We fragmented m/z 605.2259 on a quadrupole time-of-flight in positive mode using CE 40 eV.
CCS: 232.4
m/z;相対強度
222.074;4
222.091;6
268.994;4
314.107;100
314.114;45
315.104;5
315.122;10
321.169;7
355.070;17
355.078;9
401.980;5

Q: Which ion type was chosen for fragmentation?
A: [2M+Na]+
Q: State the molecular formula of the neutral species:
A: C12H16F3N3O2
Q: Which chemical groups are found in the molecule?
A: amide; alcohol; imidazole; trifluoromethyl
Q: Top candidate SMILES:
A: O=C(NCC1CCCCC1O)c1nc[nH]c1C(F)(F)F
Q: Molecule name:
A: N-{[(1S,2R)-2-hydroxycyclohexyl]methyl}-5-(trifluoromethyl)-1H-imidazole-4-carboxamide
